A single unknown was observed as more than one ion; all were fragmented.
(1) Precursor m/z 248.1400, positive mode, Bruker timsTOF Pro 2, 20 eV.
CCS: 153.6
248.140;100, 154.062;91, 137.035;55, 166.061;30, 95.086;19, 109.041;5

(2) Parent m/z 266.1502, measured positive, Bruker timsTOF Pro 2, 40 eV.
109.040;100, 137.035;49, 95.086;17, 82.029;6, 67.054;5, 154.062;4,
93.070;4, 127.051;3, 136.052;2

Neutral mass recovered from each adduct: 265.1433 from 248.1400 as [M+H-H2O]+, 265.1429 from 266.1502 as [M+H]+.
{"formula": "C13H19N3O3", "fragments": "from the [M+H]+ precursor, 137.035 C6H5N2O2+, 109.040 C5H5N2O+, 95.086 C7H11+, 82.029 C4H4NO+, 67.054 C5H7+", "smiles": "COc1cnc(C(=O)NCC2CCCCC2O)nc1"}
